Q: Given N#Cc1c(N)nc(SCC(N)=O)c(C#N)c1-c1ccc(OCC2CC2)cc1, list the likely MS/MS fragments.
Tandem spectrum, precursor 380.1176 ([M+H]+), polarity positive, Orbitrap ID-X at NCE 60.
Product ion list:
55.0540 100 C4H7+
237.0120 10
252.0233 7 C13H6N3OS+
254.0384 31
263.0392 9 C14H7N4S+
264.0231 7 C14H6N3OS+
280.0417 7
281.0497 65 C14H9N4OS+
